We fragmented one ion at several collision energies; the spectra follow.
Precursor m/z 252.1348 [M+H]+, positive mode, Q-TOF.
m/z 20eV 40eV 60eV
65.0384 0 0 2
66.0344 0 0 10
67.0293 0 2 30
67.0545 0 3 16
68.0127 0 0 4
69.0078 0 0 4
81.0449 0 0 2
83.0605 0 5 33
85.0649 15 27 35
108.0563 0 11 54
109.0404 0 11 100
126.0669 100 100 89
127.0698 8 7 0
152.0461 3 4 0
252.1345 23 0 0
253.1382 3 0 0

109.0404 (C5H5N2O+) becomes the base peak at high energy, while 126.0669 (C5H8N3O+) holds that role at low energy.
FRAGMENTS	126.0669 C5H8N3O+; 109.0404 C5H5N2O+; 108.0563 C5H6N3+; 85.0649 C5H9O+; 83.0605 C4H7N2+; 67.0545 C5H7+; 67.0293 C3H3N2+
FORMULA	C12H17N3O3
SMILES	Cc1cc(NC(=O)CC2CCCCO2)nc(=O)[nH]1
NAME	N-(6-methyl-2-oxo-1,2-dihydropyrimidin-4-yl)-2-(oxan-2-yl)acetamide
